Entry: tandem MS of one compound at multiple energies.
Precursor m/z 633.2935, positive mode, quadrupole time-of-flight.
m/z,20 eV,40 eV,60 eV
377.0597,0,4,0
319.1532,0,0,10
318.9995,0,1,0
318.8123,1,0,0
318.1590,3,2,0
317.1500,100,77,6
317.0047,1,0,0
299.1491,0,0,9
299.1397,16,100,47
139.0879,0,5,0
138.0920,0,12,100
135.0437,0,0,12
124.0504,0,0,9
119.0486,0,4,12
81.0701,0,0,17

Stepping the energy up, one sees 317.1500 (C17H21N2O4+) lose its lead to 138.0920 (C8H12NO+).
How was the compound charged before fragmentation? [2M+H]+. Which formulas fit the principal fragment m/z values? 317.1500 C17H21N2O4+; 299.1397 C17H19N2O3+; 138.0920 C8H12NO+; 135.0437 C8H7O2+; 119.0486 C8H7O+. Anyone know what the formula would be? C17H20N2O4. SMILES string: CCC(NC(=O)Cc1ccc(C(=O)O)cc1)c1c(C)noc1C.
